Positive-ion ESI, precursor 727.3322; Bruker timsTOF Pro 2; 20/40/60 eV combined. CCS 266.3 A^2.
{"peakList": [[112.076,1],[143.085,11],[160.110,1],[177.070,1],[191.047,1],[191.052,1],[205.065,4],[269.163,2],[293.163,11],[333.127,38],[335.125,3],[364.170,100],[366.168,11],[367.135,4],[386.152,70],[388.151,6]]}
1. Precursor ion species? [2M+H]+
2. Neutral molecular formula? C18H25N3O3S
3. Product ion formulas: 143.085 C11H11+
4. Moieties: amide; sulfonamide; benzene ring; piperidine
5. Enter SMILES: CNS(=O)(=O)N1CCC(C(=O)N2CC3CCC2c2ccccc23)CC1
